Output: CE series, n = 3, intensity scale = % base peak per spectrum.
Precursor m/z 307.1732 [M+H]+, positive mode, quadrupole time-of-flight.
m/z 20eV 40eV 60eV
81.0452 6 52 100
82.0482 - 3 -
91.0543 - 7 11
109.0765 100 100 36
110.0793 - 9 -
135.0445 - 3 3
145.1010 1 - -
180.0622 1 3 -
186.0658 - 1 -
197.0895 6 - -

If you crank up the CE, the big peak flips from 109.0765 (C6H9N2+) to 81.0452 (C4H5N2+).
fragments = 109.0765 C6H9N2+; 81.0452 C4H5N2+
formula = C16H20F2N4
smiles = CCn1cc(CNC2CCN(c3c(F)cccc3F)C2)cn1
name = 1-(2,6-difluorophenyl)-N-[(1-ethyl-1H-pyrazol-4-yl)methyl]pyrrolidin-3-amine
